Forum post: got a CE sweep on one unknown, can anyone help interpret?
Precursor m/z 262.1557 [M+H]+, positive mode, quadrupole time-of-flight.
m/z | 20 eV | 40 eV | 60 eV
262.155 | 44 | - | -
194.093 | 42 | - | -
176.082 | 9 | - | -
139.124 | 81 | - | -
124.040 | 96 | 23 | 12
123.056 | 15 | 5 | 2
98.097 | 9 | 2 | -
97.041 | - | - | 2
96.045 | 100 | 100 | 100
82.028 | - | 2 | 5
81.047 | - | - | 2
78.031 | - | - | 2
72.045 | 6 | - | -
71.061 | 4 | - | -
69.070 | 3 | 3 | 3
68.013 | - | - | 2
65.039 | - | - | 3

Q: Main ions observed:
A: 194.093 C9H12N3O2+, 139.124 C8H15N2+, 124.040 C6H6NO2+, 123.056 C6H7N2O+, 96.045 C5H6NO+
Q: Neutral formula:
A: C14H19N3O2
Q: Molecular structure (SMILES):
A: Cc1cc(CC(=O)N(CCC#N)CC2CCC2)no1
